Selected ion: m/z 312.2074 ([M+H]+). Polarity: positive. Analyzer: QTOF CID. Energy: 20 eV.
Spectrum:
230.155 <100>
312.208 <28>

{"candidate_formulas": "C19H25N3O (+1.2 ppm), C9H23F2N9O (+2.4 ppm), C11H29N5O3S (+3.3 ppm), C17H30NO2P (-4.2 ppm), C18H30ClNO (-4.7 ppm); 16 CHNOPSFCl formulas within 10 ppm", "formula": "C19H25N3O", "fragments": "230.155 C15H20NO+", "rdbe": "9", "groups": "amide, benzene ring, pyrrolidine, imidazole", "name": "1-{2-[(2-methyl-1H-imidazol-1-yl)methyl]pyrrolidin-1-yl}-3-(2-methylphenyl)propan-1-one", "smiles": "Cc1ccccc1CCC(=O)N1CCCC1Cn1ccnc1C"}
